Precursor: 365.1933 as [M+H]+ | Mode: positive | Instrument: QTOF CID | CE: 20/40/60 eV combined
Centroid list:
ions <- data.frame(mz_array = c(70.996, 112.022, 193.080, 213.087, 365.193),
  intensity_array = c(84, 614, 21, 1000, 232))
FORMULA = C17H25FN6S
SMILES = Cc1nc(CN2CC(F)CC2CN(C)Cc2nc(C3CC3)n[nH]2)cs1
